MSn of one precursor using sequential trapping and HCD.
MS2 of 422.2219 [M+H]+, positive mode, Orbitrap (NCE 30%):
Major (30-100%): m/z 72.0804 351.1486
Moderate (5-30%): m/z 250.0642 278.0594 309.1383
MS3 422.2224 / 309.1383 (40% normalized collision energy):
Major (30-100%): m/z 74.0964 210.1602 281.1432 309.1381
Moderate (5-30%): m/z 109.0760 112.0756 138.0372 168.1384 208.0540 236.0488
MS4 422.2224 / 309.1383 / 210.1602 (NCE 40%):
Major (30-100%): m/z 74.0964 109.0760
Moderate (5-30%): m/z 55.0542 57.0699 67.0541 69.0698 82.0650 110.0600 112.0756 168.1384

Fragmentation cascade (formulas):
C20H32N5O3S+, minus C6H11NO gives C14H21N4O2S+
- Provide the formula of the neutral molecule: C20H31N5O3S
- Chemical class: Organic nitrogen compounds > Organonitrogen compounds > N-arylamides
- SMILES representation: CCCCNC(=O)C1CCN(c2nc(NC(C)=O)c(C(=O)N3CCCC3)s2)CC1
- Identified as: N-BUTYL-1-[4-ACETAMIDO-5-(PYRROLIDINE-1-CARBONYL)-1,3-THIAZOL-2-YL]PIPERIDINE-4-CARBOXAMIDE
